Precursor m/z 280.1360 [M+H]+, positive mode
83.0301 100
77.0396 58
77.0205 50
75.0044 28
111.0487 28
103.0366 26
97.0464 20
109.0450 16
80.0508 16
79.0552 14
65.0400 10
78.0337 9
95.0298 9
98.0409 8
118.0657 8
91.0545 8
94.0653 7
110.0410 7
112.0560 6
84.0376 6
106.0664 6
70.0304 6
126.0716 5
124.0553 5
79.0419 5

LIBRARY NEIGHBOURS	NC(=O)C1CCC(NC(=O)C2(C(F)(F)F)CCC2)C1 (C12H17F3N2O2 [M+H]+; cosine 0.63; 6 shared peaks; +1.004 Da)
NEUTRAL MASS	279.1282
FORMULA	C12H19F2NO4
FRAGMENTS	111.0487 C3H7F2NO+; 103.0366 C5H5F2+; 78.0337 C5H4N+; 77.0205 C3H3F2+; 75.0044 C3HF2+
SMILES	COCC1CN(C(=O)C(F)(F)C2(O)CCC2)CCO1
INSTRUMENT	Bruker timsTOF Pro 2
COLLISION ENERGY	60 eV
CCS	156.9
